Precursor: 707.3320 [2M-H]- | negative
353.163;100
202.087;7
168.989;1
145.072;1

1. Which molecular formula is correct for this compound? C19H22N4O3
2. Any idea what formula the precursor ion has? C38H43N8O6-
3. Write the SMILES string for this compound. CCc1c(C(=O)N(C)CC2OCCC2c2ncn[nH]2)oc2ccccc12
4. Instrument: Bruker timsTOF Pro 2
5. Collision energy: 40 eV
6. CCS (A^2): 255.8
